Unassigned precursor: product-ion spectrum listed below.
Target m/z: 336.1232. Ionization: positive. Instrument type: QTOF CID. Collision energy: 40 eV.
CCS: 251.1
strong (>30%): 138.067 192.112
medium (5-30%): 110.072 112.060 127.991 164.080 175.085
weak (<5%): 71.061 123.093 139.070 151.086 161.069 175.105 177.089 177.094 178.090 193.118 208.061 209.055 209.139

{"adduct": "[M+H]+", "formula": "C15H18ClN5O2", "smiles": "Cn1ccnc(N2CCC(NC(=O)c3cc(Cl)c[nH]3)CC2)c1=O"}
